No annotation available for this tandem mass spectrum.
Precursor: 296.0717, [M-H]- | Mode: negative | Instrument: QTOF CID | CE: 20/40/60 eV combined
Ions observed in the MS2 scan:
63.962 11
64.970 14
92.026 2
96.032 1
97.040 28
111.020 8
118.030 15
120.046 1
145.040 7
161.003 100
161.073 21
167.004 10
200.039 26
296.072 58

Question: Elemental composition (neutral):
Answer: C12H15N3O4S
Question: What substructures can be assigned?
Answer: methoxy; aniline nitrogen; sulfonamide; benzene ring
Question: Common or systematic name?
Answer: 3-amino-N-[(4-methoxyphenyl)methyl]-5-methyl-1,2-oxazole-4-sulfonamide
Question: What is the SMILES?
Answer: O(C)c1ccc(CNS(=O)(=O)c2c(N)noc2C)cc1
